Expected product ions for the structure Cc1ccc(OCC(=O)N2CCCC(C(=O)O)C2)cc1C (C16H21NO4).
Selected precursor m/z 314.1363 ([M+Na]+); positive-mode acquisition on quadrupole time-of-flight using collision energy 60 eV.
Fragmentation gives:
80.0485 10 C5H6N+
80.0600 10
81.0556 7 C3H8NNa+
96.0556 28 C4H9NaO+
105.0443 15
112.0755 11 C6H10NO+
122.0718 100 C8H10O+
137.0209 5 C5H6NaO3+
199.0494 4
200.0606 5
